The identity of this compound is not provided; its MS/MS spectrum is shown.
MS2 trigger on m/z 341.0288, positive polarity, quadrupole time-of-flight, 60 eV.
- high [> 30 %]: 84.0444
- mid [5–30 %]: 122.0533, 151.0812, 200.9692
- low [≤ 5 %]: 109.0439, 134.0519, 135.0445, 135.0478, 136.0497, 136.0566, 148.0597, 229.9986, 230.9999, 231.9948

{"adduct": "[M+H]+", "neutral_mass": "340.0223", "precursor_ion": "C14H15BrFN2O2+", "fragments": "200.9692 C8H7BrF+, 122.0533 C8H7F+, 84.0444 C4H6NO+", "formula": "C14H14BrFN2O2", "rdbe": "8", "groups": "amide; lactam; benzene ring; aryl fluoride; aryl bromide", "smiles": "O=C1CCC(C(=O)N2CCc3c(Br)ccc(F)c3C2)N1", "name": "(5R)-5-(5-bromo-8-fluoro-1,2,3,4-tetrahydroisoquinoline-2-carbonyl)pyrrolidin-2-one"}
